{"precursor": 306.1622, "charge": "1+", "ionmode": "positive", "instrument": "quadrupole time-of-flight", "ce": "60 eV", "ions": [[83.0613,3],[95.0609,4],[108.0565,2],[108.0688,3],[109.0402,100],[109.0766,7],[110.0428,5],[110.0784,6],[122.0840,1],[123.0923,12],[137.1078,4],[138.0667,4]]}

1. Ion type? [M+H]+
2. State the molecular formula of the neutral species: C16H20FN3O2
3. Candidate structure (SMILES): c1c(F)cccc1OC(C)CNC(=O)c1cc(C)nn1CC
4. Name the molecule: 1-ethyl-N-[2-(3-fluorophenoxy)propyl]-3-methyl-1H-pyrazole-5-carboxamide
